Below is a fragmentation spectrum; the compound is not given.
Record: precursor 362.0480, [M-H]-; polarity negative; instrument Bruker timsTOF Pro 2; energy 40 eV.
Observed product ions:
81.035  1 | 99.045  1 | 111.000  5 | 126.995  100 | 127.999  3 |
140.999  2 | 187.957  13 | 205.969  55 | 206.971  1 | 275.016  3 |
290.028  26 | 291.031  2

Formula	C14H18ClNO6S
Groups	carboxylic acid; sulfonamide; benzene ring; aryl chloride
Smiles	CC(NS(=O)(=O)c1cc(Cl)ccc1OCC1CCOC1)C(=O)O
Name	(2R)-2-{5-chloro-2-[(oxolan-3-yl)methoxy]benzenesulfonamido}propanoic acid
